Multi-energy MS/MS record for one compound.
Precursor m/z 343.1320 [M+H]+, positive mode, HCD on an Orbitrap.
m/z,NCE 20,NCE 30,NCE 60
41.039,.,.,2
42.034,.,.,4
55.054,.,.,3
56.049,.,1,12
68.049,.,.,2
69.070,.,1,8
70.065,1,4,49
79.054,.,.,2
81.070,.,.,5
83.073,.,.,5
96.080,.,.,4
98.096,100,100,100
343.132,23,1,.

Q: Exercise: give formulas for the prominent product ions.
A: 98.096 C6H12N+; 70.065 C4H8N+; 56.049 C3H6N+
Q: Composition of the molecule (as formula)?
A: C15H22N2O5S
Q: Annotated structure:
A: COC(=O)c1ccc(S(=O)(=O)NC2CCCNC2C)cc1OC
